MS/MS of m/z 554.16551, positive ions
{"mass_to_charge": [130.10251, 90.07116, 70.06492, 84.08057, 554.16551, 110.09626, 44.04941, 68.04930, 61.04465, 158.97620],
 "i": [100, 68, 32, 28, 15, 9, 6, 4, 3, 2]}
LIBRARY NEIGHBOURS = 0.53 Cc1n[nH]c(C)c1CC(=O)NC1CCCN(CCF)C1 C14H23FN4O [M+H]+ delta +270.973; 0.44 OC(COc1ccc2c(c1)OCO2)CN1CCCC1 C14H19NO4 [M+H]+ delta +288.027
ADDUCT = [M+H]+
NEUTRAL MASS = 553.1587
FORMULA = C31H30Cl2FNO3
PRECURSOR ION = C31H31Cl2FNO3+
NAME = Amcenestrant
SMILES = O=C(O)c1ccc2c(c1)CCCC(c1ccc(Cl)cc1Cl)=C2c1ccc(OC2CCN(CCCF)C2)cc1
INSTRUMENT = Orbitrap ID-X
COLLISION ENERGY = stepped or merged NCE 20/45/60
